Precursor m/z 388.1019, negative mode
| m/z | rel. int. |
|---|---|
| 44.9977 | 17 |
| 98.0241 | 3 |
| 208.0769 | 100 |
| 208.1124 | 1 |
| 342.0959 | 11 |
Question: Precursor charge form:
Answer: [M+HCOO]-
Question: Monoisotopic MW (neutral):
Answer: 343.1042
Question: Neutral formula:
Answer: C19H18FNO2S
Question: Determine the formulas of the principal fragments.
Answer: 342.0959 C19H17FNO2S-
Question: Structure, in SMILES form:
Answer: CC(O)(CNC(=O)Cc1ccc(F)cc1)c1cc2ccccc2s1
Question: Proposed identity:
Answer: N-[2-(1-benzothiophen-2-yl)-2-hydroxypropyl]-2-(4-fluorophenyl)acetamide
Question: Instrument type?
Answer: Orbitrap ID-X
Question: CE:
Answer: 20% (normalized)
